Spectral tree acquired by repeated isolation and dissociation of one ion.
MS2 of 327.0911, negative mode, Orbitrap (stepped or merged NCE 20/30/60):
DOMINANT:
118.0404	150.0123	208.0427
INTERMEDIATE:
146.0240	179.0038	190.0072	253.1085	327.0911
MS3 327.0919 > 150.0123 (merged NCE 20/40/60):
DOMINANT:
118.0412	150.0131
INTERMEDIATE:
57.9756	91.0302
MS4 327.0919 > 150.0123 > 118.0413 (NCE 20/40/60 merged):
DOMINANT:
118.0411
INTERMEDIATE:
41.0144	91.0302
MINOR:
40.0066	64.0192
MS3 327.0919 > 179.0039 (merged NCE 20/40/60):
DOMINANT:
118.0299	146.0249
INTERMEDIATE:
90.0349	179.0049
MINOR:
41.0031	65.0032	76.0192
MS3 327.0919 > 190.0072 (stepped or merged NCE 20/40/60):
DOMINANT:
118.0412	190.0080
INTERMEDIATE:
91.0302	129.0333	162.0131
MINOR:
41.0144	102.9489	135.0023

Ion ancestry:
C16H15N4O2S- -(C10H11NO2)-> C6H4N3S- -(S)-> C6H4N3-
C16H15N4O2S- -(C8H11NO)-> C8H4N3OS-
{"adduct": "[M-H]-", "formula": "C16H16N4O2S", "smiles": "O(CC)c1ccc(NC(=O)CSc2nnc3ccccn23)cc1"}
